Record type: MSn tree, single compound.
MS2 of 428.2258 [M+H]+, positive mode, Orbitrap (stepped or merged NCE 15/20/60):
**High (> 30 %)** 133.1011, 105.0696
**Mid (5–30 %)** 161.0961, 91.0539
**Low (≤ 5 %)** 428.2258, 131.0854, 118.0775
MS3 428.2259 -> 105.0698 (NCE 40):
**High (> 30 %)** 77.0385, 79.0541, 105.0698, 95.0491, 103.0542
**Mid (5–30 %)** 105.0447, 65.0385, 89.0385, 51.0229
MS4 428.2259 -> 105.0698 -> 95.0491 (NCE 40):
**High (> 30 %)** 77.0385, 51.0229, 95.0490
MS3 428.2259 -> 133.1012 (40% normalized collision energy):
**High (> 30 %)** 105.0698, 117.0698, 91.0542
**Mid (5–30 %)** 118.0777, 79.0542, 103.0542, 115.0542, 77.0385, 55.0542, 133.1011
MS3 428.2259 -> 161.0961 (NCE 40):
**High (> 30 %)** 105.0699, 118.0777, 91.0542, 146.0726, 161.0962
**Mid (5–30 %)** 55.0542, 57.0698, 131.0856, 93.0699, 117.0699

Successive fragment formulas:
C25H34NO3S+ -(C17H25NO3S)-> C8H9+
C25H34NO3S+ -(C15H21NO3S)-> C10H13+
C25H34NO3S+ -(C14H21NO2S)-> C11H13O+
{"formula": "C25H33NO3S", "smiles": "CC(C)c1ccc(CN(C(=O)c2ccc(C(C)(C)C)cc2)C2CCS(=O)(=O)C2)cc1"}
